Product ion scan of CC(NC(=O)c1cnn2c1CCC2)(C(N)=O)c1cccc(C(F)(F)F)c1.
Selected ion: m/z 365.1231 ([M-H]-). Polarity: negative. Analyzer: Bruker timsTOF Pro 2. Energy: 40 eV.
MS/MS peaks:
(322.119,21) | (307.093,5) | (302.112,3) | (214.048,8) | (199.025,8) | (176.083,3) | (145.028,61) | (107.062,100) | (105.046,13) | (79.030,8)
Collision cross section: 185.4
